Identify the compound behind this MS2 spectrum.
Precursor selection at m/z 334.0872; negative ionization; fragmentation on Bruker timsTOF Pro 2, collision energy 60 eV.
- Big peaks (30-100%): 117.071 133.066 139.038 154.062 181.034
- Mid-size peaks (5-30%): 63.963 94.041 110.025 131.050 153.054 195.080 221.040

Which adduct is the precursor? [M-H]-
Give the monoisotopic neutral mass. 335.0940
Mass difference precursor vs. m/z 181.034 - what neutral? C6H7N3O2
From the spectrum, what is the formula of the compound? C15H17N3O4S
Proposed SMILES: COC(=O)c1cc(NS(=O)(=O)c2ccc3c(c2)CCC3)n(C)n1
